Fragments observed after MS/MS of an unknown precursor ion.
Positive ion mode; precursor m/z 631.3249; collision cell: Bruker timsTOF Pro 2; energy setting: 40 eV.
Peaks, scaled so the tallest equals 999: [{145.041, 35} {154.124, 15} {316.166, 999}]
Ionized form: [2M+H]+. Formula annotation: C17H21N3O3. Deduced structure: C(=O)(c1cc2cccnc2[nH]1)N1CC(O)CC2(CCOCC2)C1.
